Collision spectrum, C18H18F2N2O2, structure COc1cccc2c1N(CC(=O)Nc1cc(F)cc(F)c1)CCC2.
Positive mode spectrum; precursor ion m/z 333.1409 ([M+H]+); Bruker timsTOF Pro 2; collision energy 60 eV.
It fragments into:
77.0382  32 [C6H5+]
91.0540  54 [C7H7+]
103.0544  234 [C8H7+]
117.0576  54 [C8H7N+]
118.0649  51 [C8H8N+]
120.0448  33 [C7H6NO+]
120.0811  47 [C8H10N+]
121.0648  42 [C8H9O+]
130.0659  108
131.0497  324 [C9H7O+]
132.0464  145
133.0526  173 [C8H7NO+]
144.0814  88
145.0883  52 [C10H11N+]
146.0603  97 [C9H8NO+]
147.0677  40 [C9H9NO+]
148.0762  987 [C9H10NO+]
160.0763  1000
163.0988  88 [C10H13NO+]
176.1076  118
